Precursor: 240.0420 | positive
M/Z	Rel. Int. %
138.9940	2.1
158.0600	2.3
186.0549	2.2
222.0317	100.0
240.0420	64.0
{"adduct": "[M+H]+", "neutral_mass": "239.0349", "formula": "C11H10ClNO3", "precursor_ion": "C11H11ClNO3+", "fragments": "222.0317 C11H9ClNO2+", "smiles": "O=C(O)c1ccc(Cl)c(N2CCCC2=O)c1", "instrument": "Orbitrap ID-X", "collision_energy": "NCE 20%"}
